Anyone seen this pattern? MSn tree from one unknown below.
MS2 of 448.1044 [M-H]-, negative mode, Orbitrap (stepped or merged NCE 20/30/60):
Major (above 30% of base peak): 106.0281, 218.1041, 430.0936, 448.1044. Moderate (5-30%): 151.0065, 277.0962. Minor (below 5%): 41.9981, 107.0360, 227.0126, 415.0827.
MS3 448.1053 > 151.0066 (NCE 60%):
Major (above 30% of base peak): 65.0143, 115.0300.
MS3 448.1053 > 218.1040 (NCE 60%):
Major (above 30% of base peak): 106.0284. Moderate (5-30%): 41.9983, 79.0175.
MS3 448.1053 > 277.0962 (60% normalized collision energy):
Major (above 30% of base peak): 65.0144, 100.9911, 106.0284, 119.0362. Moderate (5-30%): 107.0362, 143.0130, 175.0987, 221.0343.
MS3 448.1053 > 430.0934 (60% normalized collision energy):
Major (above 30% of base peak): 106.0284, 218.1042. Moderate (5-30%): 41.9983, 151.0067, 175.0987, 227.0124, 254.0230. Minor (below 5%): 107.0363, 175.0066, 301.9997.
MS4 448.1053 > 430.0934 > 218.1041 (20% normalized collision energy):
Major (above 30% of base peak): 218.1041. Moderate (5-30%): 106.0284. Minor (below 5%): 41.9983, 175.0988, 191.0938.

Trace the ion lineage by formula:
C19H20Cl2N7O2- -(H2O)-> C19H18Cl2N7O-
Question: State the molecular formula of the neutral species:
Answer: C19H21Cl2N7O2
Question: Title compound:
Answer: JAK/HDAC-IN-1
Question: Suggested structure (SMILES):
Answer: O=C(CCCCCn1cc(Nc2ncc(Cl)c(Nc3ccc(Cl)cc3)n2)cn1)NO
